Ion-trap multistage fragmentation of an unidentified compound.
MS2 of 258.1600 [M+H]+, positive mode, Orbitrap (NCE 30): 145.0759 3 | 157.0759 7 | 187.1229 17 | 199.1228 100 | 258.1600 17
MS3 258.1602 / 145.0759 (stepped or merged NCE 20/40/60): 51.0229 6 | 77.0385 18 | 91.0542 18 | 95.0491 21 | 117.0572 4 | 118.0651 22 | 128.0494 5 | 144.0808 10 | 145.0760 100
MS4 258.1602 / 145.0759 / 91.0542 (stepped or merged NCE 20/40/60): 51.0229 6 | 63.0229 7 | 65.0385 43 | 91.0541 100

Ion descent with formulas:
C15H20N3O+, minus C6H11NO gives C9H9N2+, minus C2H2N2 gives C7H7+
- Deduce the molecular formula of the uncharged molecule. C15H19N3O
- Suggested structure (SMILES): c1ccccc1-n1cc(CNC(C)=O)c(C(C)C)n1
